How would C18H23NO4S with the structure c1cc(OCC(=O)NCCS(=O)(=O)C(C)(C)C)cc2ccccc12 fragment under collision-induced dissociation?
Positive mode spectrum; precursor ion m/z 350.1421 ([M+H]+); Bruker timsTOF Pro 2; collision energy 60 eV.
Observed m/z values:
    86.006[0.05]
    115.054[0.06]
    127.055[1.00]
    129.070[0.51]
    144.057[0.10]
    154.065[0.04]
    155.062[0.04]
    157.065[0.26]
    183.069[0.02]
    185.061[0.02]
